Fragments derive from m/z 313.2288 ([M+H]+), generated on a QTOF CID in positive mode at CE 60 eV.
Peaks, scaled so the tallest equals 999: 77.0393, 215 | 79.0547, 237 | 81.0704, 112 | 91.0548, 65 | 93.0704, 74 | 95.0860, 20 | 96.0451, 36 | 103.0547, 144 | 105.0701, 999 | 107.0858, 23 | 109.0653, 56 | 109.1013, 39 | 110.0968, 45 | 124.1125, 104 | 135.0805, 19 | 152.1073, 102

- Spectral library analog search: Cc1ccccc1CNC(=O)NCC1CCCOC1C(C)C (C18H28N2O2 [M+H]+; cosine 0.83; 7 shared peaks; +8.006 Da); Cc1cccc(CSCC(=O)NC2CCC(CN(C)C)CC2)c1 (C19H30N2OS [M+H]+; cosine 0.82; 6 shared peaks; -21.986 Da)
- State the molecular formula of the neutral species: C20H28N2O
- Can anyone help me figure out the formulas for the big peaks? 105.0701 C8H9+; 103.0547 C8H7+; 81.0704 C6H9+; 79.0547 C6H7+; 77.0393 C6H5+
- Are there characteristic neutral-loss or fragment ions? 91.0548 = benzyl/tropylium, 77.0393 = phenyl
- Functional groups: amide, secondary amine, benzene ring, piperidine, pyrrolidine
- Best-matching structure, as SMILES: Cc1ccc(CN(C(=O)CC2CC3CCC(C2)N3)C2CC2)cc1
